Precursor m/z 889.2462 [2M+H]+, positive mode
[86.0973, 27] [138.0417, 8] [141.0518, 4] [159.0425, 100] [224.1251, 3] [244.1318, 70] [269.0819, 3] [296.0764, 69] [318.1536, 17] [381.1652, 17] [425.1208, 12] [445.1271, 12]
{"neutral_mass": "444.1191", "formula": "C17H19F3N6O3S", "fragments": "86.0973 C5H12N+", "smiles": "n1nc[nH]c1-c1noc(C(CC(C)C)NS(=O)(=O)Cc2cccc(C(F)(F)F)c2)n1", "instrument": "Bruker timsTOF Pro 2", "collision_energy": "60 eV", "ccs": "273.2"}
